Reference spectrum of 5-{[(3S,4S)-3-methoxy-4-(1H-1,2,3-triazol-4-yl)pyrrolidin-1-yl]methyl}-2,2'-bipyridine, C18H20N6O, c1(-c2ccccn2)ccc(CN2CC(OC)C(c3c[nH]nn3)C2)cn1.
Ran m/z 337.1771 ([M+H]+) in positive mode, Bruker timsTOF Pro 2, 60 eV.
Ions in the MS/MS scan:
> 141.058, 86
> 142.065, 100
> 144.081, 64
> 157.077, 58 [C10H9N2+]
> 169.077, 77 [C11H9N2+]
> 170.084, 90 [C11H10N2+]
> 171.092, 43 [C11H11N2+]
